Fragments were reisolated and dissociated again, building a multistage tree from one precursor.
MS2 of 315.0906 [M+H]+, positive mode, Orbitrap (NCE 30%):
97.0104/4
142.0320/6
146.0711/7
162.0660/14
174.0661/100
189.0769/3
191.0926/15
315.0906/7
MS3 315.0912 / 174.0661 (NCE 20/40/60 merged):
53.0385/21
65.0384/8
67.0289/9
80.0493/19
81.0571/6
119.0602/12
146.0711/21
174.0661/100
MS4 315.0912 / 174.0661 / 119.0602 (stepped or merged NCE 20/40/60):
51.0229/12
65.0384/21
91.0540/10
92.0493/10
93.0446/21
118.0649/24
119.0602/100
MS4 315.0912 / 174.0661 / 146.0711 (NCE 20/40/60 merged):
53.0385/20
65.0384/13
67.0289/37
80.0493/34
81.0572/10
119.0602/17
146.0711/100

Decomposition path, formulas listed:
C15H15N4O2S+, minus C6H7NOS gives C9H8N3O+, minus C2HNO gives C7H7N2+
C15H15N4O2S+, minus C6H7NOS gives C9H8N3O+, minus CO gives C8H8N3+
Formula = C15H14N4O2S
Smiles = O=C(Cc1cccs1)N1CCc2nc3cc[nH]n3c(=O)c2C1
